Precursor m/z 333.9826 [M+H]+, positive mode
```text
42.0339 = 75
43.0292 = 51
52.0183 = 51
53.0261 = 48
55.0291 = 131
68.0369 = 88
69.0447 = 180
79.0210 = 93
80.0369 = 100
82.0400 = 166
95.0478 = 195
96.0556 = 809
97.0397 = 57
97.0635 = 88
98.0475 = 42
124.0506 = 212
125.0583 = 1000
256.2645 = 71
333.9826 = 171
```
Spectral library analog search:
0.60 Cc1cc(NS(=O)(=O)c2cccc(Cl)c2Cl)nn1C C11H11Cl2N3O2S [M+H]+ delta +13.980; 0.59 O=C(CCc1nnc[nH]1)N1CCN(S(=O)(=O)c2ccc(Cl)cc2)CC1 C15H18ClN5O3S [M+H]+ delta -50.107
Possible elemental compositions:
C8H5F5N3O2PS (-2.1 ppm), C9H3Cl2F2N7O (+2.7 ppm), C11H9Cl2N3O3S (+3.5 ppm); 41 CHNOPSFCl formulas within 5 ppm
Based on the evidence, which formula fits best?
C11H9Cl2N3O3S
MS2 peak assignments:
125.0583 C5H7N3O+, 124.0506 C5H6N3O+, 97.0635 C4H7N3+, 96.0556 C4H6N3+, 95.0478 C4H5N3+, 82.0400 C3H4N3+, 80.0369 C4H4N2+, 69.0447 C3H5N2+
Output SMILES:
COc1nccnc1NS(=O)(=O)c1cccc(Cl)c1Cl
MS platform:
Orbitrap ID-X, MSn scans merged into one pseudo-MS2
CE:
NCE 20/30/40/60 merged
